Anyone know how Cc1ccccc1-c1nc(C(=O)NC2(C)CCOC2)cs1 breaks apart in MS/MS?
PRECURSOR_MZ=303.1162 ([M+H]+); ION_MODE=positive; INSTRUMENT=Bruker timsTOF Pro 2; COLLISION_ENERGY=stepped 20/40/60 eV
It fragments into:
Big peaks [> 30 %]: 303.117 [C16H19N2O2S+] / 219.059 [C11H11N2OS+] / 202.033 [C11H8NOS+] | Mid-size peaks [5–30 %]: 220.044 / 201.049 [C11H9N2S+] / 174.038 [C10H8NS+] / 147.027 / 85.065 [C5H9O+] | Small peaks [≤ 5 %]: 173.031 [C10H7NS+] / 142.066 / 141.057 / 140.050 / 134.019 / 130.066 / 118.065 / 117.057 / 116.050
